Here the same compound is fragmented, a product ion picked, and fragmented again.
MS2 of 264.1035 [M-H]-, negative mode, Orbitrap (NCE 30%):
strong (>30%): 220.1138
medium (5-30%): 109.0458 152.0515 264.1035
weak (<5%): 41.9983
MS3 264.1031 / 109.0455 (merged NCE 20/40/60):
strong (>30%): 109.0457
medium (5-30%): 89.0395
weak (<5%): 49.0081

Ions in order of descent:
C14H15FNO3-, minus C7H9NO3 gives C7H6F-
- So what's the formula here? C14H16FNO3
- Proposed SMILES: Cc1cc(C(=O)N2CCCC(C(=O)O)C2)ccc1F
